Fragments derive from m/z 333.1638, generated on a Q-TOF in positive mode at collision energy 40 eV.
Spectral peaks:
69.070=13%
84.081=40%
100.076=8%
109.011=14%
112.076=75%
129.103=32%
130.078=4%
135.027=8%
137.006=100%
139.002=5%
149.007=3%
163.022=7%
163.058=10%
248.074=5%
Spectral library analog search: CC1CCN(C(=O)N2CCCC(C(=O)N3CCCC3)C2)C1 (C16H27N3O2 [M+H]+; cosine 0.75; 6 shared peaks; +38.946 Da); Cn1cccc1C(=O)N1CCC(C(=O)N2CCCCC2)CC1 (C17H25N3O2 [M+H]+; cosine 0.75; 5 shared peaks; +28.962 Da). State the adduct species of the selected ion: [M+H]+. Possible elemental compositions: C26H20 (+0.1 ppm), C18H24N2O2S (+2.0 ppm), C12H27Cl2FN4O (+5.8 ppm), C14H28Cl2F2N2 (-9.7 ppm); 52 CHNOPSFCl formulas within 10 ppm. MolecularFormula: C18H24N2O2S. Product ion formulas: 163.058 C10H11S+; 137.006 C7H5OS+; 135.027 C8H7S+; 129.103 C6H13N2O+; 112.076 C6H10NO+; 109.011 C6H5S+; 84.081 C5H10N+; 69.070 C5H9+. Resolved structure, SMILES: CC(C)=CCSc1ccccc1C(=O)N1CCCC(C(N)=O)C1.
